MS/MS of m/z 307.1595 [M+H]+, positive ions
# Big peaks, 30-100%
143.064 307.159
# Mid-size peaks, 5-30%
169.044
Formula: C15H22N4OS
Fragments: 169.044 C7H9N2OS+; 143.064 C6H11N2S+
Smiles: C1CC(C#N)CCC1CNC(=O)Nc1nc(CC)c(C)s1
Instrument: Bruker timsTOF Pro 2
Collision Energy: 20 eV
Ccs: 183.9
